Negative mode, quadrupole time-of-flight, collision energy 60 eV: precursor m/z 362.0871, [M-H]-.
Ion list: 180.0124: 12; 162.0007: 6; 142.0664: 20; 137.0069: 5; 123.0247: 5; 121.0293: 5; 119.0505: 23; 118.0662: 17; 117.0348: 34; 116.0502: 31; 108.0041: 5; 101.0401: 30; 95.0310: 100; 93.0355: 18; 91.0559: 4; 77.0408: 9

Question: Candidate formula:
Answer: C18H18FNO4S
Question: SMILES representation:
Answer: C(C)(OCc1ccc(F)cc1)C(=O)NC1CS(=O)(=O)c2ccccc21
Question: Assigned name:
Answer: N-(1,1-dioxo-2,3-dihydro-1lambda6-benzothiophen-3-yl)-2-[(4-fluorophenyl)methoxy]propanamide
